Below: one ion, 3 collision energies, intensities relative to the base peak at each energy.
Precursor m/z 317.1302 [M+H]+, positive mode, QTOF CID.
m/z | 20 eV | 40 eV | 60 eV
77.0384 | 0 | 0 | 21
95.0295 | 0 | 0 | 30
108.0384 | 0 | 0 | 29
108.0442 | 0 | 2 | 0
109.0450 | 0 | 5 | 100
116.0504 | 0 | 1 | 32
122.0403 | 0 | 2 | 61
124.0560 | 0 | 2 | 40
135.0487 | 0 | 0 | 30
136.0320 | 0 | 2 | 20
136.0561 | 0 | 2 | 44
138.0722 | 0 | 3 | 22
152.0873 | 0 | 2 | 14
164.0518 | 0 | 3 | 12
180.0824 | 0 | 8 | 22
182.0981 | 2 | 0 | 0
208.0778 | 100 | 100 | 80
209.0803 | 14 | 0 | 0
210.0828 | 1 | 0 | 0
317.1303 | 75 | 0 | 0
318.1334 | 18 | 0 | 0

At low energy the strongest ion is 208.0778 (C11H11FNO2+), but at high energy 109.0450 (C7H6F+) outgrows it.
- Note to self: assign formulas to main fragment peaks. 208.0778 C11H11FNO2+, 180.0824 C10H11FNO+, 164.0518 C9H7FNO+, 152.0873 C9H11FN+, 138.0722 C8H9FN+, 136.0561 C8H7FN+, 136.0320 C8H5FO+, 135.0487 C8H6FN+
- Formula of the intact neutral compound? C17H17FN2O3
- SMILES: O=C(Nc1ccccc1O)c1ccc(N2CCOCC2)c(F)c1
